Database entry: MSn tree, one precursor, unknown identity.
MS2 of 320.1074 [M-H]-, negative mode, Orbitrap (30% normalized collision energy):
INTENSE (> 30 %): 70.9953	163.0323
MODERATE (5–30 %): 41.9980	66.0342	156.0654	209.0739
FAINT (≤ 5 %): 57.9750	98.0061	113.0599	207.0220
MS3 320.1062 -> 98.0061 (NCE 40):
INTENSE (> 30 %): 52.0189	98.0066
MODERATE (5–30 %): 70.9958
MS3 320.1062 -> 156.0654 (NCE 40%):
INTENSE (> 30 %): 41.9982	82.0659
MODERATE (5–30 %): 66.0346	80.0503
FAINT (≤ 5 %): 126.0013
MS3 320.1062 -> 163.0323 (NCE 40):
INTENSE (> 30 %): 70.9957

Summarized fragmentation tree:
C15H18N3O3S- -(C11H14N2O3)-> C4H4NS-
C15H18N3O3S- -(C7H11NO3)-> C8H7N2S-
{"formula": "C15H19N3O3S", "smiles": "s1c(-n2cccc2)nc(C)c1C(=O)NC(C(=O)O)C(C)CC", "name": "EiM08-09946"}
